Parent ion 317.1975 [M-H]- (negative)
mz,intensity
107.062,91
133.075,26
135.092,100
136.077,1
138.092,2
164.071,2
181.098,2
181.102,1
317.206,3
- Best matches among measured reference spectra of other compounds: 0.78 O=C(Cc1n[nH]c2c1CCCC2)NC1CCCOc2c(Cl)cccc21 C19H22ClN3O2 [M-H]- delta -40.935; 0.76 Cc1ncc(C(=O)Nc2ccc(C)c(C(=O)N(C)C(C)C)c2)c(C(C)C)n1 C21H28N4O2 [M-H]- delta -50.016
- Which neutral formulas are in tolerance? C16H30O6 (+1.7 ppm), C10H23FN10O (+2.3 ppm), C17H26N4O2 (-2.5 ppm), C10H26N10S (-4.7 ppm), C14H27FN4O3 (-6.1 ppm); 14 CHNOPSFCl formulas within 10 ppm
- Suggest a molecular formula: C17H26N4O2
- Identify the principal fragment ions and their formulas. 135.092 C8H11N2-; 133.075 C8H9N2-; 107.062 C6H7N2-
- Notes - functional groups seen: amide, pyrimidine
- Proposed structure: CCc1ncnc(CC)c1C(=O)NCC1CCC(C(N)=O)CC1
- MS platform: Bruker timsTOF Pro 2
- CE: 40 eV
- Collision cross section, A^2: 184.0
